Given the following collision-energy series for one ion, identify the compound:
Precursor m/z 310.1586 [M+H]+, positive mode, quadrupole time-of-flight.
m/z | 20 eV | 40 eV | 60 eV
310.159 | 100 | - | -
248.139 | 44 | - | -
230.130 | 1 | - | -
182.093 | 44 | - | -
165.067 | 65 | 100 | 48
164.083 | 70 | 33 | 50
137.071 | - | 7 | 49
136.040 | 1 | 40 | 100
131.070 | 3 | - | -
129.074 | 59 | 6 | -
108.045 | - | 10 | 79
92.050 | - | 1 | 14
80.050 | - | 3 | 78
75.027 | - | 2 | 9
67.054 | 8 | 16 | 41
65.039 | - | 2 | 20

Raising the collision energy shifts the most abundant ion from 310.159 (C15H24N3O2S+) to 136.040 (C7H6NO2+).
Fragments: 248.139 C13H18N3O2+, 182.093 C8H12N3O2+, 165.067 C8H9N2O2+, 164.083 C8H10N3O+, 137.071 C7H9N2O+, 136.040 C7H6NO2+, 129.074 C7H13S+, 108.045 C6H6NO+
Formula: C15H23N3O2S
Smiles: c1(C(=O)NC2CCC(SCC)C2)c(C)c(C)nn(C)c1=O
